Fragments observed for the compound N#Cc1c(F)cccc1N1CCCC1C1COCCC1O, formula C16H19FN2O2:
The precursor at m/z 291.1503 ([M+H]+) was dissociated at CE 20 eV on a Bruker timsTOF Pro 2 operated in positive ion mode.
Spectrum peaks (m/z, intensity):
strong (>30%): 189.083 [C11H10FN2+] 273.140 [C16H18FN2O+] 291.151 [C16H20FN2O2+]
medium (5-30%): 149.051 [C8H6FN2+] 243.129 [C15H16FN2+]
weak (<5%): 81.070 [C6H9+] 137.097 [C9H13O+] 163.067 [C9H8FN2+] 203.098 [C12H12FN2+] 217.114 [C13H14FN2+] 255.130 [C16H16FN2+]
Ion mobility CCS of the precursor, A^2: 163.2
